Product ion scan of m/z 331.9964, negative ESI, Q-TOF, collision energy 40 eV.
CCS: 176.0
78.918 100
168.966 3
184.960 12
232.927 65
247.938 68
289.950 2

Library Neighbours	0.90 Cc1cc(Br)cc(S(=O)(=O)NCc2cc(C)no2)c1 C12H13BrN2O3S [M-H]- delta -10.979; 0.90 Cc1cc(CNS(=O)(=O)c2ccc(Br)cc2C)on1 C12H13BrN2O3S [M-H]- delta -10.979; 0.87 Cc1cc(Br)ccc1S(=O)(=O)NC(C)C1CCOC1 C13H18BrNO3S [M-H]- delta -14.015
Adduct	[M-H]-
Formula	C12H16BrNO3S
Smiles	C(CO)(CC=C)NS(=O)(=O)c1cc(C)cc(Br)c1
Name	3-bromo-N-(1-hydroxypent-4-en-2-yl)-5-methylbenzene-1-sulfonamide
